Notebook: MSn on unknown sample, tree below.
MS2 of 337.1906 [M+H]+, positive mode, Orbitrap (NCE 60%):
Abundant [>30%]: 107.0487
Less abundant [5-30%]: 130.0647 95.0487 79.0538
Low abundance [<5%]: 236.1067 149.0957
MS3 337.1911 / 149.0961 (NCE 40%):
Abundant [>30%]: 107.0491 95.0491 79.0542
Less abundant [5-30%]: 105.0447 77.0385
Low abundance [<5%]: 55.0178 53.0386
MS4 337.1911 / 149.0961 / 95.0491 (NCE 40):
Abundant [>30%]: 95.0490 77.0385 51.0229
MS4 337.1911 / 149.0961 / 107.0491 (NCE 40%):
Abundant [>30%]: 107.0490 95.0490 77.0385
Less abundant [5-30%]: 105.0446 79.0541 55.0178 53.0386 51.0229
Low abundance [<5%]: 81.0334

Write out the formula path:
C21H25N2O2+, minus C11H12N2O gives C10H13O+, minus C4H6 gives C6H7O+
C21H25N2O2+, minus C11H12N2O gives C10H13O+, minus C3H6 gives C7H7O+
Formula: C21H24N2O2
Smiles: CC(C)Oc1cccc(CN(C)C(=O)Cc2c[nH]c3ccccc23)c1
